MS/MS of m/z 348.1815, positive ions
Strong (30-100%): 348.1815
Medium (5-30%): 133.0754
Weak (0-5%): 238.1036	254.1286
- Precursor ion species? [M+H]+
- Candidate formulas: C14H28F3NO3S (+0.1 ppm), C20H21N5O (-1.1 ppm), C11H27ClFN5O4 (+1.9 ppm), C12H23ClFN9 (-1.9 ppm), C15H21F4N5 (+2.6 ppm); 19 CHNOPSFCl formulas within 5 ppm
- What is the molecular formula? C20H21N5O
- What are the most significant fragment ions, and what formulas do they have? 133.0754 C8H9N2+
- Which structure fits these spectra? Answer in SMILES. CN(C(=O)c1cc(-c2ccccc2)nn1C)C1CN(c2ccccn2)C1
- Instrument: Orbitrap ID-X
- Which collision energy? NCE 20
